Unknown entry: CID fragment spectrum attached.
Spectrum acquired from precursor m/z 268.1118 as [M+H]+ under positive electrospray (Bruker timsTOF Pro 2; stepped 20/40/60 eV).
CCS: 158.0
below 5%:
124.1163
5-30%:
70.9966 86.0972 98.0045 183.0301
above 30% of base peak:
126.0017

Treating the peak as [M+H]+ leaves a neutral of 268.1118 - 1.0073 = 267.1045 Da.
20 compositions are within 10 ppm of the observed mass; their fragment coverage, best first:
C12H17N3O2S +1.4 ppm, 85%
C7H18ClN7S +4.6 ppm, 85%
C9H18FN3O3S -2.9 ppm, 79%
C10H11F2N7 +0.5 ppm, 66%
C8H17N3O7 -8.0 ppm, 66%
In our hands C12H17N3O2S and C7H18ClN7S covered the product ions equally; we went with C12H17N3O2S (+1.4 ppm, RDBE 6).
Main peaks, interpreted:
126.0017 C5H4NOS+, loss of C7H14N2O
98.0045 C4H4NS+, loss of C8H14N2O2
86.0972 C5H12N+, loss of C7H6N2O2S
What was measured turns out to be Cc1ncsc1C(=O)NCC(=O)N1CCCCC1, i.e. C12H17N3O2S.
